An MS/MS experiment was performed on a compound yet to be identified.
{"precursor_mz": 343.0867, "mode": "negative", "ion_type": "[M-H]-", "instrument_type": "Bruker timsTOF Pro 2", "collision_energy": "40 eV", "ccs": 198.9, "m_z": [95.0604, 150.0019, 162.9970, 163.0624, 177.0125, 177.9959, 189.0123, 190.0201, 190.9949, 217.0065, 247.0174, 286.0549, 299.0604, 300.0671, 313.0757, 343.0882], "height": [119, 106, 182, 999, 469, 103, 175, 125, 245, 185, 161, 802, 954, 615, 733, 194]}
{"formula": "C16H16N4O3S", "smiles": "C(=O)(Nc1nc2cc3c(cc2s1)OCCCO3)c1cc(C)nn1C"}
